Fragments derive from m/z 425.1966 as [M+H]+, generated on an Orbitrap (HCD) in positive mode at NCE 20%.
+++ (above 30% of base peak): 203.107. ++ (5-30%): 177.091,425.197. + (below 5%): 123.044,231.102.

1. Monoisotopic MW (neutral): 424.1886
2. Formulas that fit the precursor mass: C25H28O6 (+1.7 ppm), C17H29F5O6 (+2.1 ppm), C15H26F2N6O6 (+2.7 ppm); 71 CHNOPSFCl formulas within 5 ppm
3. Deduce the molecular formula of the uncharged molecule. C25H28O6
4. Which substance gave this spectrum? Dihydromunduletone
5. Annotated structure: C1=CC(C)(C)Oc2ccc(CC(=O)c3cc4c(cc3O)OC(C)(C)C(O)C4)c(OC)c21
